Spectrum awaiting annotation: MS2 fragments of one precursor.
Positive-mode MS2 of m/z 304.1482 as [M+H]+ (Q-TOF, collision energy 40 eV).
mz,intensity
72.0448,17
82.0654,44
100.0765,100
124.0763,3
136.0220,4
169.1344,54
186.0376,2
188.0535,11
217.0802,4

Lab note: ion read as [M+H]+, so M = 304.1482 - 1.0073 = 303.1409 Da.
Of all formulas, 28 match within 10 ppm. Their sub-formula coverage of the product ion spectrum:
C16H21N3OS +1.3 ppm, 100%
C13H19F2N3O3 +4.9 ppm, 100%
C7H20F2N7O2P +8.3 ppm, 99%
Candidates C16H21N3OS and C13H19F2N3O3 share identical fragment coverage; final call C16H21N3OS (+1.3 ppm, RDBE 8).
Main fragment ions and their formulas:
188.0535 C11H10NS+, loss of C5H12N2O
169.1344 C9H17N2O+, loss of C7H5NS
100.0765 C5H10NO+, loss of C11H12N2S
82.0654 C5H8N+, loss of C11H14N2OS
72.0448 C3H6NO+, loss of C13H16N2S
Suggested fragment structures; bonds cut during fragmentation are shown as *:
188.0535 *CCCC(*)c1nc2ccccc2s1
169.1344 *C1CCCN1CCC(=O)N(C)C
100.0765 *CCC(=O)N(C)C
82.0654 *CN1CCCC1*
Structure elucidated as CN(C)C(=O)CCN1CCCC1c1nc2ccccc2s1; its formula is C16H21N3OS.
